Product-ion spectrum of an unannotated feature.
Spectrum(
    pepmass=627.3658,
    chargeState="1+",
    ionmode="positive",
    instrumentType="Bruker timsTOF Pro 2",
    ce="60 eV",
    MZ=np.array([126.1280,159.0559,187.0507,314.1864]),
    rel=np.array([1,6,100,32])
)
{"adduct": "[2M+H]+", "neutral_mass": "313.1790", "fragments": "314.1864 C18H24N3O2+, 187.0507 C10H7N2O2+, 159.0559 C9H7N2O+", "formula": "C18H23N3O2", "rdbe": "9", "groups": "amide; benzene ring; piperidine; imidazole", "smiles": "CC(C)C1CCN(C(=O)c2cccc(-n3cc[nH]c3=O)c2)CC1", "name": "1-{3-[4-(propan-2-yl)piperidine-1-carbonyl]phenyl}-2,3-dihydro-1H-imidazol-2-one"}
